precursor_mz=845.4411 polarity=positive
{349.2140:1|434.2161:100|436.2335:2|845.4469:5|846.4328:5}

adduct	[2M+Na]+
formula	C22H29N5O3
precursor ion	C44H58N10NaO6+
fragments	434.2161 C22H29N5NaO3+
instrument	Bruker timsTOF Pro 2
collision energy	20 eV
ccs	285.1
